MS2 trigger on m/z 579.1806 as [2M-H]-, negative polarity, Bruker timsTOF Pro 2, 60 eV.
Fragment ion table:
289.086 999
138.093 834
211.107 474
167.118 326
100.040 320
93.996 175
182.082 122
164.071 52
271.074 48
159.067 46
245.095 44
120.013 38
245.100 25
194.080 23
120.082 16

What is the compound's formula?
C11H18N2O5S
Precursor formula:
C22H35N4O10S2-
Compound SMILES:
CS(=O)(=O)N1CCCC(C(=O)NC2(C(=O)O)CC2)C1
